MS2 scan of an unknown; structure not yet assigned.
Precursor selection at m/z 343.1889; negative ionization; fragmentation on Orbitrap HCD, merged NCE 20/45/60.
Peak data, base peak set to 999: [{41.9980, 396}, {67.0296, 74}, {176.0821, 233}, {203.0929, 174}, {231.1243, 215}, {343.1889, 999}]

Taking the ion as [M-H]-, the neutral mass is 343.1889 + 1.0073 = 344.1962 Da.
Candidate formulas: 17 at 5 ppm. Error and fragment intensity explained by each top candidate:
C17H24N6O2 +0.3 ppm, 100%
C12H24F4N6O +4.1 ppm, 100%
C16H28N2O6 +4.2 ppm, 79%
Candidate C17H24N6O2 preferred (+0.3 ppm, RDBE 9); candidates such as C12H24F4N6O achieve the same coverage only with more heteroatom kinds.
Which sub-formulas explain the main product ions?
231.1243 C12H15N4O-, loss of C5H8N2O
203.0929 C10H11N4O-, loss of C7H12N2O
176.0821 C9H10N3O-, loss of C8H13N3O
67.0296 C3H3N2-, loss of C14H20N4O2
41.9980 CNO-, loss of C16H23N5O; cyanate
Structural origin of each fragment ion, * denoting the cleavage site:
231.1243 *CN1CCN(c2nc(C3CC3)cc(=O)[nH]2)CC1
The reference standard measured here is 6-cyclopropyl-2-(4-{[3-(propan-2-yl)-1,2,4-oxadiazol-5-yl]methyl}piperazin-1-yl)-3,4-dihydropyrimidin-4-one, C17H24N6O2, CC(C)c1noc(CN2CCN(c3nc(C4CC4)cc(=O)[nH]3)CC2)n1.
